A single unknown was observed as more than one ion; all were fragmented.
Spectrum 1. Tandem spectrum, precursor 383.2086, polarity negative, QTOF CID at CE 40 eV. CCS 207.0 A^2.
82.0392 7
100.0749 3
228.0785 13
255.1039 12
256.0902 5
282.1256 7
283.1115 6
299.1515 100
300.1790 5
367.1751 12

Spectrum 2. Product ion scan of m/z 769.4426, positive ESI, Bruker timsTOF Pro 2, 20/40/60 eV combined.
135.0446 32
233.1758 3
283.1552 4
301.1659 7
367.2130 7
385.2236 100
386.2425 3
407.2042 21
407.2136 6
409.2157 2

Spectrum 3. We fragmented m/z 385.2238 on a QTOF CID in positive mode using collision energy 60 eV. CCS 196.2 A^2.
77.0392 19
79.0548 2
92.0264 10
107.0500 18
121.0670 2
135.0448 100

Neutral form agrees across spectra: 384.2159 from 383.2086 as [M-H]-, 384.2177 from 769.4426 as [2M+H]+, 384.2165 from 385.2238 as [M+H]+.
1. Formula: C21H28N4O3
2. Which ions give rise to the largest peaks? from the [M+H]+ precursor, 135.0448 C8H7O2+, 107.0500 C7H7O+, 77.0392 C6H5+
3. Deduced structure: CCCCC(=O)N1CCCC(c2n[nH]cc2NC(=O)c2ccc(OC)cc2)C1
